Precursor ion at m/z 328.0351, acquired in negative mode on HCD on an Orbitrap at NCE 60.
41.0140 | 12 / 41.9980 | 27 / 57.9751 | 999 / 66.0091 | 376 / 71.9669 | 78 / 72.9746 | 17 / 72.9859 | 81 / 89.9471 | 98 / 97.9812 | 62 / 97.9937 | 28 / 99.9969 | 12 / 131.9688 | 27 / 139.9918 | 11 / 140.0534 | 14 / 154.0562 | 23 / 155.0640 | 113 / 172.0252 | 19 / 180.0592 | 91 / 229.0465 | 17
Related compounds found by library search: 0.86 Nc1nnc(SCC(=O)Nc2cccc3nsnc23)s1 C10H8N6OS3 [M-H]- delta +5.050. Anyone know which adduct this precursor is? [M-H]-. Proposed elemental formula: C11H15N5OS3. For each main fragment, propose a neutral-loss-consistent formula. 155.0640 C7H11N2S-; 97.9812 C2N3S-; 71.9669 C2OS-; 57.9751 CNS-. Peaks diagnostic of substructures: 41.9980 = cyanate. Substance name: 2-[(5-amino-1,3,4-thiadiazol-2-yl)sulfanyl]-N-(4-tert-butyl-1,3-thiazol-2-yl)acetamide. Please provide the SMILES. CC(C)(C)c1csc(NC(=O)CSc2nnc(N)s2)n1.
